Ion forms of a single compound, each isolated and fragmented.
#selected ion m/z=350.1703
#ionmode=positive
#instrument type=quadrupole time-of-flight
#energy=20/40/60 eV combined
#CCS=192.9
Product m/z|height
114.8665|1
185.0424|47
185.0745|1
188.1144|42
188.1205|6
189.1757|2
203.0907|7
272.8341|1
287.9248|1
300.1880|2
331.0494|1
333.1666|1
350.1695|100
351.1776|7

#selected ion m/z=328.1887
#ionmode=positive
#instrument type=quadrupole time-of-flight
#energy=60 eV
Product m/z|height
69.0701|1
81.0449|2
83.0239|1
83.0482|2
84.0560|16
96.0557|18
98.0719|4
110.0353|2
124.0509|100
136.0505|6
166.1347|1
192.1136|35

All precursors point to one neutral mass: 327.1811 from 350.1703 as [M+Na]+, 327.1814 from 328.1887 as [M+H]+.
FORMULA: C16H21N7O
FRAGMENTS: from the [M+Na]+ precursor, 203.0907 C8H12N4NaO+, 188.1144 C9H15N3Na+, 185.0424 C7H6N4NaO+
SMILES: Cn1nc(C2CCCC2)cc1NC(=O)Nc1ccn(CCC#N)n1
NAME: 1-[1-(2-cyanoethyl)-1H-pyrazol-3-yl]-3-(3-cyclopentyl-1-methyl-1H-pyrazol-5-yl)urea
